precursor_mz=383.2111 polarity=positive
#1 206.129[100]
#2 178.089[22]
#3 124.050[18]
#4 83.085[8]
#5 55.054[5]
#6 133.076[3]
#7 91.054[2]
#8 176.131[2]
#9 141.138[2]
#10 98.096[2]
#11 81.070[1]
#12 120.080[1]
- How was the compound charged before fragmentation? [M+H]+
- Neutral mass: 382.2039
- What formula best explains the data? C18H30N4O3S
- Substructures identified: sulfone, urea, piperidine, pyrazole
- Propose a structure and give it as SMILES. N(C(=O)N1CCCC(CS(C)(=O)=O)C1)c1cn(C)nc1C1CCCCC1
- MS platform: Orbitrap ID-X
- Collision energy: NCE 45%
